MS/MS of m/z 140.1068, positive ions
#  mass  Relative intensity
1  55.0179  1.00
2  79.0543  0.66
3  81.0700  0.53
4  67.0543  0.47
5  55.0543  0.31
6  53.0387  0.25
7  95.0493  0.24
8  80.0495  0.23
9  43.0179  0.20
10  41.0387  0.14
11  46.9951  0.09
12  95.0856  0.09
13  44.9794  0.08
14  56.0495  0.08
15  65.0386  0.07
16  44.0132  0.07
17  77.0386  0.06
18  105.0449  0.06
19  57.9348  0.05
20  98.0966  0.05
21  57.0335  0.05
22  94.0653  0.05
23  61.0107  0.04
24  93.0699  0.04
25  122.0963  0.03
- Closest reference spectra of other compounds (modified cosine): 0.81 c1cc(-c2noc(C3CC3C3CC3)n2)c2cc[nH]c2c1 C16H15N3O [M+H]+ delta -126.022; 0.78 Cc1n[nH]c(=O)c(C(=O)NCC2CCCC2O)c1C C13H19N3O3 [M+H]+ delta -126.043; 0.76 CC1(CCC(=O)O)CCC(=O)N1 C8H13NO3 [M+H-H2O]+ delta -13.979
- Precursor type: [M+H-H2O]+
- MONOISOTOPIC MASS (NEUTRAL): 157.1103
- What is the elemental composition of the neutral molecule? C8H15NO2
- Structure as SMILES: NCC1(CC(=O)O)CCCC1
- Molecule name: Gababutin
- Instrument: Orbitrap ID-X
- Collision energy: 60% (normalized)
